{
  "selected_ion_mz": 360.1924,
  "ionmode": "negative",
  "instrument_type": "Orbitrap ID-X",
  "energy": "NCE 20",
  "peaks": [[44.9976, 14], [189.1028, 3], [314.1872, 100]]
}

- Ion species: [M+HCOO]-
- Write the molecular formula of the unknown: C18H25N3O2
- Major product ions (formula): 314.1872 C18H24N3O2-; 189.1028 C11H13N2O-
- Losses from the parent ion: CH2O2 (formic acid from the adduct) to 314.1872
- Assigned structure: Cc1ccc(NC(=O)NC2CCCCC2)cc1NC(=O)C1CC1
